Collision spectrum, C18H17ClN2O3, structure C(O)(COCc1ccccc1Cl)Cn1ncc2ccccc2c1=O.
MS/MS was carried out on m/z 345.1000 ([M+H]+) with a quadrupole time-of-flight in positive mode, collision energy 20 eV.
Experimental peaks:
S [above 30% of base peak] | 125.015, 203.082
M [5-30%] | 147.056, 327.090, 345.100
W [below 5%] | 159.055, 185.071, 201.066, 219.077
Ion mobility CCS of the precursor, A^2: 171.2
